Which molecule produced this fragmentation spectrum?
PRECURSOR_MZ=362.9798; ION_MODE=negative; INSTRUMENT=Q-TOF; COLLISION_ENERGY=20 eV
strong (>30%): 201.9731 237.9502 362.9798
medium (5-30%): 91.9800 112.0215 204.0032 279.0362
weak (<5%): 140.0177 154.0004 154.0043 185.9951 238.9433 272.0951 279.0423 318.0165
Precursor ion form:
[M-H]-
exact_mass_neutral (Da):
363.9874
Give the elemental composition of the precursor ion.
C13H13Cl2N2O2S2-
Main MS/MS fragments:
237.9502 C7H6Cl2NO2S-, 201.9731 C7H5ClNO2S-, 112.0215 C5H6NS-, 91.9800 CH2NO2S-
Neutral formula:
C13H14Cl2N2O2S2
Structural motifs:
sulfonamide, benzene ring, thiazole, aryl chloride
Identify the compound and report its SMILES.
c1cc(Cl)cc(Cl)c1CS(=O)(=O)NCCc1ncc(C)s1
